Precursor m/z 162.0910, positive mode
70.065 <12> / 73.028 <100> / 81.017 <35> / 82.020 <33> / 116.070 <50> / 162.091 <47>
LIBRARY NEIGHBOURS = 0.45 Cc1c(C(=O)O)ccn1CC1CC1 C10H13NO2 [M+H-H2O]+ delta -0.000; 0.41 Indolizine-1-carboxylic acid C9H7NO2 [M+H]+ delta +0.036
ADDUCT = [M+H-2H2O]+
NEUTRAL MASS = 197.1052
FORMULA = C10H15NO3
SMILES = CC(C)(C)c1cnc(CCC(=O)O)o1
INSTRUMENT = Orbitrap ID-X
COLLISION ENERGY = NCE 20
